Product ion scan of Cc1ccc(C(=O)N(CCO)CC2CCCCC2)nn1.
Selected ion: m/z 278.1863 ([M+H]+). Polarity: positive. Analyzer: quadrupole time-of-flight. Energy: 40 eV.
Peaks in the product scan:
ABUNDANT, over 30% at m/z 97.1017 [C7H13+], 120.0564 [C6H6N3+], 121.0402 [C6H5N2O+], 139.0510, 140.1439 [C9H18N+], 164.0825 [C8H10N3O+].
LESS ABUNDANT, 5 to 30% at m/z 93.0454 [C5H5N2+], 95.0611 [C5H7N2+].
CCS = 169.9
